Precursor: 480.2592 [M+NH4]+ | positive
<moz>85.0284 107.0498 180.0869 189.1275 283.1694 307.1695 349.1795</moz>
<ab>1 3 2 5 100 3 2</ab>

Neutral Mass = 462.2254
Candidate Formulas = C25H34O8 (0.0 ppm), C17H37F2N4O4PS (+2.7 ppm), C19H36ClN6O3P (-4.6 ppm); 85 CHNOPSFCl formulas within 5 ppm
Formula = C25H34O8
Diagnostic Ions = 107.0498 = hydroxybenzyl
Class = Diarylheptanoids / Linear diarylheptanoids
Smiles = c1cc(CCC(CCCCc2ccc(O)cc2)OC2OC(CO)C(O)C(O)C2O)ccc1O
Name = (2r,3r,4s,5s,6r)-2-[1,7-bis(4-hydroxyphenyl)heptan-3-yloxy]-6-(hydroxymethyl)oxane-3,4,5-triol
Reported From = Parthenocissus tricuspidata, Acer maximowiczianum and others
Instrument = Orbitrap ID-X
Collision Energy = NCE 15%
